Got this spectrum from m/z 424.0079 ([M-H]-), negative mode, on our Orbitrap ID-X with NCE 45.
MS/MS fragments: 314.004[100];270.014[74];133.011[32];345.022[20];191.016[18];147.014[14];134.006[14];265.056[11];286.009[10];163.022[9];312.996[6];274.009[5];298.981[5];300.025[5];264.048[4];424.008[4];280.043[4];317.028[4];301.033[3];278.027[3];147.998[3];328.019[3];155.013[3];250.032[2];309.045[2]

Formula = C18H16ClNO5S2
Smiles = COC(=O)c1sc2ccccc2c1S(=O)(=O)Nc1cc(C)c(Cl)cc1OC
